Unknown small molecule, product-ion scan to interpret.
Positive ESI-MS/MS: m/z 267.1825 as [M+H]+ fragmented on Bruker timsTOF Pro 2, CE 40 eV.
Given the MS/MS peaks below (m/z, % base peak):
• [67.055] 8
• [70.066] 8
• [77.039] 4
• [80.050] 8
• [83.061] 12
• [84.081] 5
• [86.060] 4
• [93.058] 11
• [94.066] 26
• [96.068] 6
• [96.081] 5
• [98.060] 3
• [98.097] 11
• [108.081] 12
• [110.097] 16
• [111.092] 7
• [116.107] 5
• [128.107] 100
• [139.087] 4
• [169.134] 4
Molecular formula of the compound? C13H22N4O2. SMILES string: CC1CN(Cc2cn(C3CCOC3)nn2)CC(C)O1.
